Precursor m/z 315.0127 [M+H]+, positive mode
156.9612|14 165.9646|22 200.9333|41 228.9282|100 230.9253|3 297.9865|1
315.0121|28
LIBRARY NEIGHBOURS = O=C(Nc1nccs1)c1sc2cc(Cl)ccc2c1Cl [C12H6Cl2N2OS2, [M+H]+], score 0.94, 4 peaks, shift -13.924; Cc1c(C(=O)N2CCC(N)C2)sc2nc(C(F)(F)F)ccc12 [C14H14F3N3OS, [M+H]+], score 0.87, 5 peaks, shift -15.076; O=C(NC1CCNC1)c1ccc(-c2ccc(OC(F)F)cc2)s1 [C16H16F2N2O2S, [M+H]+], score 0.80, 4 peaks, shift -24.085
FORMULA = C13H12Cl2N2OS
PRECURSOR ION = C13H13Cl2N2OS+
FRAGMENTS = 228.9282 C9H3Cl2OS+; 200.9333 C8H3Cl2S+; 165.9646 C8H3ClS+
SMILES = NC1CCN(C(=O)c2sc3cc(Cl)ccc3c2Cl)C1
NAME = 1-(3,6-dichloro-1-benzothiophene-2-carbonyl)pyrrolidin-3-amine
INSTRUMENT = Bruker timsTOF Pro 2
COLLISION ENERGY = 20/40/60 eV combined
CCS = 165.8
